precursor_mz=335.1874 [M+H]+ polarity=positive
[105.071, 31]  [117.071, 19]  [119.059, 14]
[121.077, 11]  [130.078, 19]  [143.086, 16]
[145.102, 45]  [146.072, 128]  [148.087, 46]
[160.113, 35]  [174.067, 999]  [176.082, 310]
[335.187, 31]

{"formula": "C20H22N4O", "smiles": "c1ccc(C2CCN(C(=O)c3cnc4c(c3)c(C)nn4C)C2)c(C)c1", "name": "1-{1,3-dimethyl-1H-pyrazolo[3,4-b]pyridine-5-carbonyl}-3-(2-methylphenyl)pyrrolidine", "instrument": "Bruker timsTOF Pro 2", "collision_energy": "40 eV", "ccs": "186.0"}
